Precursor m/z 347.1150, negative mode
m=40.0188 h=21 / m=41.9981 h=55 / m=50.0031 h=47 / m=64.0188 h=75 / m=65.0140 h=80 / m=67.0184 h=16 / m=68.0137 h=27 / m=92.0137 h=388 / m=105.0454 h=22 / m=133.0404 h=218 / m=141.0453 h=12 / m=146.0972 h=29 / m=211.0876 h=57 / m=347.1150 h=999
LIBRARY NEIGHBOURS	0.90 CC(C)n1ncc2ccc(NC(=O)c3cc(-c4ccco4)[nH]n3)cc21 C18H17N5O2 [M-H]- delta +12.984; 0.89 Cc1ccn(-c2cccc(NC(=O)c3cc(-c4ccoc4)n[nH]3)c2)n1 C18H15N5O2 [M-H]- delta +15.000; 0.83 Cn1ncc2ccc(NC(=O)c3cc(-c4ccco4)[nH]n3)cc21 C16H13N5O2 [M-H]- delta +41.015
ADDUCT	[M-H]-
NEUTRAL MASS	348.1222
CANDIDATE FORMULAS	C19H16N4O3 (+0.1 ppm), C12H26Cl2N2O5 (+1.1 ppm), C10H25ClN4O5S (-3.3 ppm); 42 CHNOPSFCl formulas within 5 ppm
FORMULA	C19H16N4O3
FRAGMENTS	133.0404 C7H5N2O-, 65.0140 C3HN2-, 64.0188 C4H2N-, 50.0031 C3N-, 41.9981 CNO-
SMILES	Cc1nc(-c2cccc(NC(=O)c3cc(-c4ccco4)[nH]n3)c2)oc1C
INSTRUMENT	Orbitrap ID-X
COLLISION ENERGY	NCE 20/30/45/60 merged
